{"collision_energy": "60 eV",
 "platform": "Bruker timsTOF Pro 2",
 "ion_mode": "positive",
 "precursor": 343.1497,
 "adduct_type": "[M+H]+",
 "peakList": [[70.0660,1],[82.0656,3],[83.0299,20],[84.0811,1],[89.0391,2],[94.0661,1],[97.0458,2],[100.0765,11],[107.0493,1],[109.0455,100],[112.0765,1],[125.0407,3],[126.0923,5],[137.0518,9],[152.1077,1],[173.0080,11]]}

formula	C16H23FN2O3S
groups	tertiary amine, sulfonamide, benzene ring, morpholine, pyrrolidine, aryl fluoride
smiles	N1(CC2CCCN2S(=O)(=O)c2cc(C)ccc2F)CCOCC1
